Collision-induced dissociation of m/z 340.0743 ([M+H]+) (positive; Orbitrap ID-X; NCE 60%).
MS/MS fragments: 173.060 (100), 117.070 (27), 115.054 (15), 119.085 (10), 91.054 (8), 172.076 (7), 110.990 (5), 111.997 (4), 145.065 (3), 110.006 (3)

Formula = C17H13N3O3S
Groups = amide; benzene ring; furan; thiophene
Smiles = c1csc(-c2nonc2NC(=O)c2oc3cc(C)ccc3c2C)c1
